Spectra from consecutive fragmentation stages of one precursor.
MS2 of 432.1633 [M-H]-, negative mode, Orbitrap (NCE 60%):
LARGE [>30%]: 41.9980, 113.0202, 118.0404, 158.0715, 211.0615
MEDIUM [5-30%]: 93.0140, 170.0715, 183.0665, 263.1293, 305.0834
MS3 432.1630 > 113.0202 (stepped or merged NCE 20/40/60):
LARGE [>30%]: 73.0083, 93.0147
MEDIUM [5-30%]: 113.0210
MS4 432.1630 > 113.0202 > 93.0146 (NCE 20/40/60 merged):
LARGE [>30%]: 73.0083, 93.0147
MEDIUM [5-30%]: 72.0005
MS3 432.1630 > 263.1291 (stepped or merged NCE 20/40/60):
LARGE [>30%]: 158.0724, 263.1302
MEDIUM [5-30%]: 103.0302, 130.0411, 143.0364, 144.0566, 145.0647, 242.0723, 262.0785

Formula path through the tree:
C24H20F2N5O- -(C18H17N5O)-> C6H3F2- -(FH)-> C6H2F-
C24H20F2N5O- -(C8H5F2NO)-> C16H15N4-
formula: C24H21F2N5O
smiles: O=C(c1cc(F)ccc1F)N1CCC2(C1)Nc1cccnc1N=C2NCc1ccccc1
